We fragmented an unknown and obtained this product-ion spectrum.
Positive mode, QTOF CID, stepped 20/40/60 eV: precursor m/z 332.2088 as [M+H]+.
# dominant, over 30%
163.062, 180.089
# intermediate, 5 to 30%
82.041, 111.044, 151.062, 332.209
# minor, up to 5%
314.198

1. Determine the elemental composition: C17H25N5O2
2. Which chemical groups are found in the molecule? amide
3. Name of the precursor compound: (1r,4r)-N-(2-{8-oxo-7H,8H-[1,2,4]triazolo[4,3-a]pyrazin-3-yl}ethyl)-4-(propan-2-yl)cyclohexane-1-carboxamide
4. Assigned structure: CC(C)C1CCC(C(=O)NCCc2nnc3c(=O)[nH]ccn23)CC1
